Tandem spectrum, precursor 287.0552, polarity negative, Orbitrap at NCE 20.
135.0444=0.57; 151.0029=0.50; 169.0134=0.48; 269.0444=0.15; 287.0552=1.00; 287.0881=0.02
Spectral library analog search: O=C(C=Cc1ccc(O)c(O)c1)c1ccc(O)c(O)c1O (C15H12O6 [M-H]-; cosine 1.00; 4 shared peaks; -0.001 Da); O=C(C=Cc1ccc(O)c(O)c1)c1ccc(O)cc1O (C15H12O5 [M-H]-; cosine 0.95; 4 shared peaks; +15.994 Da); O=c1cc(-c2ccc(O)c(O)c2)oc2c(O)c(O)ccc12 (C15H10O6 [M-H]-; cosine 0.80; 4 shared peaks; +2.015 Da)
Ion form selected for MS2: [M-H]-
Which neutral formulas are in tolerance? C8H15ClF2N4OS (+0.6 ppm), C10H12F4O5 (+1.4 ppm), C8H9FN6O5 (+2.2 ppm), C15H12O6 (-3.2 ppm), C6H14F2N6OS2 (-4.8 ppm); 25 CHNOPSFCl formulas within 5 ppm
Q: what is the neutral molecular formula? C15H12O6
What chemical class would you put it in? Phenylpropanoids and polyketides > Flavonoids
Compound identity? Isookanin
Structure, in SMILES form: O=C1CC(c2ccc(O)c(O)c2)Oc2c1ccc(O)c2O
